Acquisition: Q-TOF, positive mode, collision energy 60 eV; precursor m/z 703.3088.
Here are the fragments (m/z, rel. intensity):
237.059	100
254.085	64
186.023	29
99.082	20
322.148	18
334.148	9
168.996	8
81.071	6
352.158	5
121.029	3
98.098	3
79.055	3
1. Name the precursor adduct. [2M+H]+
2. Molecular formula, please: C18H25NO4S
3. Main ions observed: 334.148 C18H24NO3S+, 322.148 C17H24NO3S+, 254.085 C12H16NO3S+, 237.059 C12H13O3S+, 186.023 C7H8NO3S+, 168.996 C7H5O3S+, 99.082 C6H11O+, 81.071 C6H9+
4. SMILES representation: O=C(NCC1(CCO)CC1)c1ccc(S(=O)(=O)C2CCCC2)cc1
